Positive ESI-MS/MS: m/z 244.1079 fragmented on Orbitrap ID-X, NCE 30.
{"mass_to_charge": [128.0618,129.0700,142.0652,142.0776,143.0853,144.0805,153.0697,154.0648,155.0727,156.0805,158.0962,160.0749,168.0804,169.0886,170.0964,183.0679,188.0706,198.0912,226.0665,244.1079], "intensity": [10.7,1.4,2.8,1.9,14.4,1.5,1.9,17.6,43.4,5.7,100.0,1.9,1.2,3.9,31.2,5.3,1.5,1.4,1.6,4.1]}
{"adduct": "[M+H]+", "formula": "C13H13N3O2", "smiles": "n1nn(-c2ccc(C)cc2)c(C2CC2)c1C(=O)O"}
